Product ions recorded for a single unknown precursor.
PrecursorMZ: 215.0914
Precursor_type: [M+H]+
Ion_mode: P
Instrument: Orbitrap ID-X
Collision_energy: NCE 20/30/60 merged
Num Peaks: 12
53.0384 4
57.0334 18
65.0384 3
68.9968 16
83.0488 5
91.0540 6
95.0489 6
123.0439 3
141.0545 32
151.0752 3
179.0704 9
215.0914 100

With [M+H]+ as the ion type, we get M = 215.0914 - 1.0073 = 214.0841.
Formula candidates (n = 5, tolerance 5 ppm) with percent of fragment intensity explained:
C10H14O5 0.0 ppm, 92%
C6H10F4N4 -0.2 ppm, 9%
C8H16F2O2S +1.0 ppm, 49%
C5H15ClN4O3 +4.0 ppm, 0%
C11H18S2 -4.1 ppm, 12%
m/z 151.0752 is explained by C10H14O5 as C9H11O2+; no subformula of C8H16F2O2S matches it.
Best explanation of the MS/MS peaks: C10H14O5 (0.0 ppm, RDBE 4).
Interpreting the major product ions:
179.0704 C10H11O3+, loss of two waters (H4O2)
141.0545 C7H9O3+, loss of C3H6O2
95.0489 C6H7O+, loss of C4H8O4
83.0488 C5H7O+, loss of C5H8O4
57.0334 C3H5O+, loss of C7H10O4
Proposed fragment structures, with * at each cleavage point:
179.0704 *Cc1c(OC)cc(=O)oc1C(*)CC
141.0545 *Cc1c(OC)cc(=O)oc1*
57.0334 *C(O)CC
Answer: (-)-annularin C; C10H14O5; CCC(O)c1oc(=O)cc(OC)c1CO
Biosynthetic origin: Polyketides > Cyclic polyketides
